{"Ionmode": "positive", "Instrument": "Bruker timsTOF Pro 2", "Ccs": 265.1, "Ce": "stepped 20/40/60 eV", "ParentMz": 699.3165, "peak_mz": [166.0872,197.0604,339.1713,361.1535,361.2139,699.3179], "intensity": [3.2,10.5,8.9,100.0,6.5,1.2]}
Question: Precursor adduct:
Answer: [2M+Na]+
Question: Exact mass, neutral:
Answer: 338.1630
Question: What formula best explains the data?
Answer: C20H22N2O3
Question: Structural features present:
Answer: amide; benzene ring
Question: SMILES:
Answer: CC(=O)N1CCCN(C(=O)c2ccc(Oc3ccccc3)cc2)CC1
